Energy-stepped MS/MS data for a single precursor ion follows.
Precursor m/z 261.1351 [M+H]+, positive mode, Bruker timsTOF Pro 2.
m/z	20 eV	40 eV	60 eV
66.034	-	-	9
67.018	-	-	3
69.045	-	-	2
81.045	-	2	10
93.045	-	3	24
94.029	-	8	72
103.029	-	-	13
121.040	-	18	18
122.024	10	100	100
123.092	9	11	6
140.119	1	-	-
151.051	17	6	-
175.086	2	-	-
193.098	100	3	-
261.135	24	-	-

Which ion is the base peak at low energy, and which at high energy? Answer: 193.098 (C10H13N2O2+) and 122.024 (C6H4NO2+), respectively.
Question: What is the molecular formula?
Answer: C13H16N4O2
Question: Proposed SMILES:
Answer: c1(C(=O)NCC(C)Cn2cccn2)cccnc1O
Question: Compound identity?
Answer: 2-hydroxy-N-[2-methyl-3-(1H-pyrazol-1-yl)propyl]pyridine-3-carboxamide
